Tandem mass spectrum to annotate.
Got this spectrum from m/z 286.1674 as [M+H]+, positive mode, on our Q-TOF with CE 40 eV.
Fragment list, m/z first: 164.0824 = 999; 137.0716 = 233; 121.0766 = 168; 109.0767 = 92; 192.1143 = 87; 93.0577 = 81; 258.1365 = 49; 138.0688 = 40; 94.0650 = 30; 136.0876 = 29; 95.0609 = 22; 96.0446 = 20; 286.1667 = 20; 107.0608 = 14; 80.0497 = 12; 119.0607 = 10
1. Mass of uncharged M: 285.1590
2. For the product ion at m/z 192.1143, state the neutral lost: C5H6N2
3. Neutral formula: C15H19N5O
4. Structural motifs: aniline nitrogen; pyridine; piperazine; pyrimidine
5. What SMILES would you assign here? CCOc1cc(N2CCN(c3ccncc3)CC2)ncn1
